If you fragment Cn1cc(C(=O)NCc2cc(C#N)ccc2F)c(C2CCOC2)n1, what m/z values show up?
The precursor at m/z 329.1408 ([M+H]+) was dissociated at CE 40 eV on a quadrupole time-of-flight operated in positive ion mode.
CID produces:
179.0829 9 C9H11N2O2+
162.0667 7 C8H8N3O+
161.0718 10
151.0875 73
149.0718 28
135.0926 15
134.0409 60 C8H5FN+
133.0769 100
123.0927 41
123.0561 30
121.0770 7
118.0534 9
106.0659 11
95.0611 26
94.0658 6
92.0501 38
Collision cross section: 179.9
